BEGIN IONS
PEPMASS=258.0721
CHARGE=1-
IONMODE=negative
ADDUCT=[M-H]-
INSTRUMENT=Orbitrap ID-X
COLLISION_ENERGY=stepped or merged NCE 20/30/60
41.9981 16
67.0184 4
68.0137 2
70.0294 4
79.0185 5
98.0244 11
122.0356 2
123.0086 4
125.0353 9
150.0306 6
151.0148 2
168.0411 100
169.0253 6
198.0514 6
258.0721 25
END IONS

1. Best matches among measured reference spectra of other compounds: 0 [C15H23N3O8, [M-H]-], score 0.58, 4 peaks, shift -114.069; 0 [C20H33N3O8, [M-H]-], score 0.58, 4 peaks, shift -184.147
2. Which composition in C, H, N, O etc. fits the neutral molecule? C9H13N3O6
3. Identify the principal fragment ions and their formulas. 168.0411 C6H6N3O3-; 125.0353 C5H5N2O2-; 41.9981 CNO-
4. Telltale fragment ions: 41.9981 = cyanate
5. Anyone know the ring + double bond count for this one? 5
6. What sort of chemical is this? 3-ribofuranosylpyrazoles
7. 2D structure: [nH]1nc(C(N)=O)c(O)c1C1OC(CO)C(O)C1O
8. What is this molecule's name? Pyrazofurin
9. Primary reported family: Streptomycetaceae
